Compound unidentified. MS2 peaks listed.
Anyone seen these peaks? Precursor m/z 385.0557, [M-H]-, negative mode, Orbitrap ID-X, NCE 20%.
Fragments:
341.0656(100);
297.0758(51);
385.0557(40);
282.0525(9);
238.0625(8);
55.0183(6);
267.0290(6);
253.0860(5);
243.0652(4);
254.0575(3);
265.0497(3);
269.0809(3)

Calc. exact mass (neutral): 386.0638. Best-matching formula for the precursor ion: C19H13O9-. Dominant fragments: 341.0656 C18H13O7-; 297.0758 C17H13O5-; 282.0525 C16H10O5-; 267.0290 C15H7O5-; 238.0625 C15H10O3-. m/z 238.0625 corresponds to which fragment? C15H10O3-. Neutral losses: CO2 (carbon dioxide) to 341.0656. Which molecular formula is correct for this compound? C19H14O9. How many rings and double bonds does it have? 13. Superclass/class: Organooxygen compounds. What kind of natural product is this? Polyketides / Aromatic polyketides. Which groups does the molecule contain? lactone; aldehyde; phenol; alcohol; methoxy; benzene ring. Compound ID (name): Stictic acid. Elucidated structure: COc1cc(C)c2c(c1C=O)Oc1c(c(C)c(O)c3c1C(O)OC3=O)OC2=O.
